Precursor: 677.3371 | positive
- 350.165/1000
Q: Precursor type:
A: [2M+Na]+
Q: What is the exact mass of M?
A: 327.1747
Q: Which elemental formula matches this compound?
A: C19H22FN3O
Q: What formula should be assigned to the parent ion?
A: C38H44F2N6NaO2+
Q: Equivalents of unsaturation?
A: 10
Q: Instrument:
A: Bruker timsTOF Pro 2
Q: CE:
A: 20 eV
Q: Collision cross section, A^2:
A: 253.4
